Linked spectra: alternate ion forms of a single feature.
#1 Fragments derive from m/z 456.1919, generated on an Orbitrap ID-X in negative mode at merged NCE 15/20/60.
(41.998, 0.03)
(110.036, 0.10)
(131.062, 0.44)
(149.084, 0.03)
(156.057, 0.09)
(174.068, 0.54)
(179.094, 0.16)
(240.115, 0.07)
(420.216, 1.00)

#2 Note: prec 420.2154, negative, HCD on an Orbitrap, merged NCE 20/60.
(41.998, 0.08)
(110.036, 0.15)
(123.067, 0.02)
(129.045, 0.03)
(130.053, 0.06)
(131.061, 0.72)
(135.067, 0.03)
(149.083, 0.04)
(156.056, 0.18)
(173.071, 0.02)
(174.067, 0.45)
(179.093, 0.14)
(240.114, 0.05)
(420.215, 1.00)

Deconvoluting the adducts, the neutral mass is 421.2225 from 456.1919 as [M+Cl]-, 421.2227 from 420.2154 as [M-H]-.
Question: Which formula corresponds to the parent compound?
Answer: C22H27N7O2
Question: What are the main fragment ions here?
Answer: from the [M+Cl]- precursor, 420.216 C22H26N7O2-; 179.094 C8H11N4O-; 174.068 C9H8N3O-; 156.057 C9H6N3-; 131.062 C8H7N2-
Question: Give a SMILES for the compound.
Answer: C1COCCN1c1cc(N2CCCC(NC(=O)c3cccc4[nH]c(C)nc34)C2)ncn1
